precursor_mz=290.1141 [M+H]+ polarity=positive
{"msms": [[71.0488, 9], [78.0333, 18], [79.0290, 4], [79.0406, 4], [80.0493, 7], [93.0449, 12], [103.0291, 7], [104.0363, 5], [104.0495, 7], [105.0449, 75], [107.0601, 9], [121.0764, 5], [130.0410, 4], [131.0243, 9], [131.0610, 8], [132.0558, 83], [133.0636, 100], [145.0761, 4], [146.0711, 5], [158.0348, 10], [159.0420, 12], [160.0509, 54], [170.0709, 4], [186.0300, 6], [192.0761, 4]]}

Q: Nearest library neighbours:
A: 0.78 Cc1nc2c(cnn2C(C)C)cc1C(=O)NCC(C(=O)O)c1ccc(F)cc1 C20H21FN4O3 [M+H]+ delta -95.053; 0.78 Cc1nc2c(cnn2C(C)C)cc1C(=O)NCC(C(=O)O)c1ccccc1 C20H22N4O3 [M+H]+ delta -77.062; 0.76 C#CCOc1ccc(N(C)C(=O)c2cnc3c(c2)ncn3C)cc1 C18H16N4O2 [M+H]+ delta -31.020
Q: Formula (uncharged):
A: C14H15N3O4
Q: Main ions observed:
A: 160.0509 C8H6N3O+, 158.0348 C8H4N3O+, 132.0558 C7H6N3+, 131.0610 C8H7N2+, 131.0243 C7H3N2O+, 80.0493 C5H6N+, 78.0333 C5H4N+, 71.0488 C4H7O+
Q: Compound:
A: methyl 5-[(2R)-oxolane-2-amido]pyrazolo[1,5-a]pyridine-3-carboxylate
Q: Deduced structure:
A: COC(=O)c1cnn2ccc(NC(=O)C3CCCO3)cc12
Q: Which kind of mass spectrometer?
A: Bruker timsTOF Pro 2
Q: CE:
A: 60 eV
Q: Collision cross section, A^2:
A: 169.8
